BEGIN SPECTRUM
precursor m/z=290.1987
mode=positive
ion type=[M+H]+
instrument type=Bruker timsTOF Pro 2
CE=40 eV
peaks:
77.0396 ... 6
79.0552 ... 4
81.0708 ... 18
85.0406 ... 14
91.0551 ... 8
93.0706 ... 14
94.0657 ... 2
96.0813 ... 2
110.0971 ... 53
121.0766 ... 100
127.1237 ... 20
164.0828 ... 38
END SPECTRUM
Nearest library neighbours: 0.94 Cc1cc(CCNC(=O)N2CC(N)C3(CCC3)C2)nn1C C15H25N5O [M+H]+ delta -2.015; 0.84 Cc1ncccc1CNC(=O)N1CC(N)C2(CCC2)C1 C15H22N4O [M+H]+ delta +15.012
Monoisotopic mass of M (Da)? 289.1903
What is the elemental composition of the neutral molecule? C15H23N5O
Major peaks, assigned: 164.0828 C8H10N3O+, 127.1237 C7H15N2+, 121.0766 C7H9N2+, 110.0971 C7H12N+, 93.0706 C7H9+, 91.0551 C7H7+, 85.0406 C3H5N2O+, 81.0708 C6H9+
What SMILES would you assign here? Cc1cnc(CCNC(=O)N2CC(N)C3(CCC3)C2)cn1
